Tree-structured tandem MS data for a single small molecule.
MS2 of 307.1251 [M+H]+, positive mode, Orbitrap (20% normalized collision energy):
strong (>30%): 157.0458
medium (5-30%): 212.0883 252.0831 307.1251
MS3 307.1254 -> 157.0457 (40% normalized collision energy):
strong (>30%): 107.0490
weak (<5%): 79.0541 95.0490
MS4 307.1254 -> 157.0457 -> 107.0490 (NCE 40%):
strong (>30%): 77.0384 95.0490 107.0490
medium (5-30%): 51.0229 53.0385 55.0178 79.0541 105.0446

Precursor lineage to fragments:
C16H17F2N2O2+ -(C8H10N2O)-> C8H7F2O+ -(CF2)-> C7H7O+
{"formula": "C16H16F2N2O2", "smiles": "FC(F)Oc1ccc(CN2CC(Oc3ccncc3)C2)cc1", "name": "4-[(1-{[4-(difluoromethoxy)phenyl]methyl}azetidin-3-yl)oxy]pyridine"}
